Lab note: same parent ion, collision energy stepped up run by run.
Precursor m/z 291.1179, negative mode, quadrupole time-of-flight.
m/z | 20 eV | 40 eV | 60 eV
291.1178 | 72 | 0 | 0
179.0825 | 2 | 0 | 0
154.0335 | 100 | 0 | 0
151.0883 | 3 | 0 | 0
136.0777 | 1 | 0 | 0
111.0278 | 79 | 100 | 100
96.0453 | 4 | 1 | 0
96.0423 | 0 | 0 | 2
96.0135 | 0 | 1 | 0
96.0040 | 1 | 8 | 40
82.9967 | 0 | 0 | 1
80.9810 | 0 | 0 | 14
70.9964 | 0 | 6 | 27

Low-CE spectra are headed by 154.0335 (C7H8NOS-); high-CE spectra are headed by 111.0278 (C6H7S-).
{"adduct": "[M-H]-", "formula": "C15H20N2O2S", "name": "N-[1-(3,5-dimethyl-1,2-oxazol-4-yl)propyl]-4,5-dimethylthiophene-2-carboxamide", "smiles": "CCC(NC(=O)c1cc(C)c(C)s1)c1c(C)noc1C"}
